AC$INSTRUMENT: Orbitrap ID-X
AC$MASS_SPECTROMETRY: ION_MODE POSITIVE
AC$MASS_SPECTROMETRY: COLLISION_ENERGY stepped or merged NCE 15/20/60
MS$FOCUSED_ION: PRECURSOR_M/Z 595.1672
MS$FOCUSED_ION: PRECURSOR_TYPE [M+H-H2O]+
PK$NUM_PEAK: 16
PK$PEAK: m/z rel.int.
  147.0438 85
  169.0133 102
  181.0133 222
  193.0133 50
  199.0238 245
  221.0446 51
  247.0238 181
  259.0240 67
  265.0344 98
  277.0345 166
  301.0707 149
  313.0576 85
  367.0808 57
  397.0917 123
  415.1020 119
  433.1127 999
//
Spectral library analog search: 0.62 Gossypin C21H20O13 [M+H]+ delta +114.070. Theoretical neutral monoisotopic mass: 612.1690. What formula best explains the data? C27H32O16. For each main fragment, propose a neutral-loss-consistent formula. 433.1127 C21H21O10+, 415.1020 C21H19O9+, 397.0917 C21H17O8+, 301.0707 C16H13O6+, 277.0345 C13H9O7+, 199.0238 C8H7O6+, 181.0133 C8H5O5+, 169.0133 C7H5O5+. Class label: Carbohydrates and carbohydrate conjugates. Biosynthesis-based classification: Shikimates and Phenylpropanoids; Flavonoids. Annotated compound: Hydroxysafflor Yellow A. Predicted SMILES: O=C1C(=C(O)C=Cc2ccc(O)cc2)C(O)=C(C2OC(CO)C(O)C(O)C2O)C(=O)C1(O)C1OC(CO)C(O)C(O)C1O. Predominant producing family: Asteraceae.
